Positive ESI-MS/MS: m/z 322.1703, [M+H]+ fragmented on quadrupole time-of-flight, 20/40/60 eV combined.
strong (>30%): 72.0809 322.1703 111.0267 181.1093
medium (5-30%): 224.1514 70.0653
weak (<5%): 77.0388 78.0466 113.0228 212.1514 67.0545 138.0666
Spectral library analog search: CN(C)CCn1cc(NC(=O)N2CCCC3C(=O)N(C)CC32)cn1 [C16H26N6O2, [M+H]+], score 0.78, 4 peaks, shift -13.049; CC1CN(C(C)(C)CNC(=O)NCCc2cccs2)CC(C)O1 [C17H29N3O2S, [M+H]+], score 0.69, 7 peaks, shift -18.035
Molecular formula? C15H23N5OS
The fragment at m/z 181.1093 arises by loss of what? C7H11NS
Which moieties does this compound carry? tertiary amine, urea, thiophene, pyrazole
Which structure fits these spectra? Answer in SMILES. Cc1ccc(CN(C)C(=O)Nc2cnn(CCN(C)C)c2)s1
Substance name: 3-{1-[2-(dimethylamino)ethyl]-1H-pyrazol-4-yl}-1-methyl-1-[(5-methylthiophen-2-yl)methyl]urea
